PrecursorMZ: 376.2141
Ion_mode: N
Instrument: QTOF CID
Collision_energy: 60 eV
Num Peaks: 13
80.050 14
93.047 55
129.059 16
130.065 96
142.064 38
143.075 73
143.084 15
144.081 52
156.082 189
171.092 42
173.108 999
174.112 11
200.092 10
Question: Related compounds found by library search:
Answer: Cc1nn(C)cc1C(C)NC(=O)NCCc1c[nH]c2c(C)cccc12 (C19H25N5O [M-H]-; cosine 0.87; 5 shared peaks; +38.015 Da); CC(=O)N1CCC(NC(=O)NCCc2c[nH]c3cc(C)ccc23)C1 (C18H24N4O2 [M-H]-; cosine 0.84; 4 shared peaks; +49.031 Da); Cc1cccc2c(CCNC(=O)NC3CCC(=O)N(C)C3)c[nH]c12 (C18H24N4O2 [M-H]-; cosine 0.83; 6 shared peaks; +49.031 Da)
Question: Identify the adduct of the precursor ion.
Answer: [M-H]-
Question: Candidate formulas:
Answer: C22H27N5O (-0.5 ppm), C11H30ClF2N9O (-4.3 ppm), C16H32ClN5O3 (+5.3 ppm); 33 CHNOPSFCl formulas within 10 ppm
Question: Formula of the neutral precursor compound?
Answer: C22H27N5O
Question: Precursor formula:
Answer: C22H26N5O-
Question: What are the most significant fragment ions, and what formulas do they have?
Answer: 173.108 C11H13N2-, 171.092 C11H11N2-, 156.082 C11H10N-, 144.081 C10H10N-, 143.075 C10H9N-, 142.064 C10H8N-, 130.065 C9H8N-, 93.047 C5H5N2-
Question: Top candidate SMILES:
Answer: Cc1cccc2[nH]cc(CCNC(=O)NC3CCN(c4ccccn4)CC3)c12
